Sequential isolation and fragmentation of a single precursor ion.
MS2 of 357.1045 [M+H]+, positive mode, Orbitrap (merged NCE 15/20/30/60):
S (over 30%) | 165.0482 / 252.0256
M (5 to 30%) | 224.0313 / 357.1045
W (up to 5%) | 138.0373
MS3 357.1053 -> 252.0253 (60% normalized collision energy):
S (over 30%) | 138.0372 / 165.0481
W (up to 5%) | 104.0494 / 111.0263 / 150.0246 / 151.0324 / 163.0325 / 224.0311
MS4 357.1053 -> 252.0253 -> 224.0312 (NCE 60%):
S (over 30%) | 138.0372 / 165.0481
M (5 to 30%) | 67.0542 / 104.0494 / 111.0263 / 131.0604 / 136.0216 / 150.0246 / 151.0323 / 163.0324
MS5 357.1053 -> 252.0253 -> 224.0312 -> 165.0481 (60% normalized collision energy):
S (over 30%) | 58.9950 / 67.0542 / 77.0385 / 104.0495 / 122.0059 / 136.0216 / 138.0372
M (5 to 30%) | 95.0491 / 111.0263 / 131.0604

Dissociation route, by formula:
C14H21N4O3S2+ -(C4H11NO2)-> C10H10N3OS2+ -(CO)-> C9H10N3S2+ -(CHNS)-> C8H9N2S+
Determine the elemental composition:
C14H20N4O3S2
Structure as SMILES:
Cc1sc2nc(SCC(=O)NCCOCCO)nc(N)c2c1C
